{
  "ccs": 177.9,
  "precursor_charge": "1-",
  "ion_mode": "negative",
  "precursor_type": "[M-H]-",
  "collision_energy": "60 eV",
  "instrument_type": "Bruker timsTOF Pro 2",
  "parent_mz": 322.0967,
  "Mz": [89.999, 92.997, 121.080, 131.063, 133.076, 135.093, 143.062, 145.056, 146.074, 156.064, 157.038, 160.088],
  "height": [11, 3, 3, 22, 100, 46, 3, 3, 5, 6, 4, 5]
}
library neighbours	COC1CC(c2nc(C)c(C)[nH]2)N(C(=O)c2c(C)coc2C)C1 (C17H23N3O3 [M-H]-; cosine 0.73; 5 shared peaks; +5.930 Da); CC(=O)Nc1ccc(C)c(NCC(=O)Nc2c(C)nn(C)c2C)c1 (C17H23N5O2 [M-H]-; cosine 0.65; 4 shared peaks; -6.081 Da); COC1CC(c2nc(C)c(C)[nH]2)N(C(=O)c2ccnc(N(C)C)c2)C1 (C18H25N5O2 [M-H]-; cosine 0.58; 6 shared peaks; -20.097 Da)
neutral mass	323.1037
formula	C15H18ClN3O3
fragments	135.093 C8H11N2-, 133.076 C8H9N2-, 89.999 C5NO-
smiles	C(=O)(c1ccc(Cl)o1)N1CC(OC)CC1c1nc(C)c(C)[nH]1
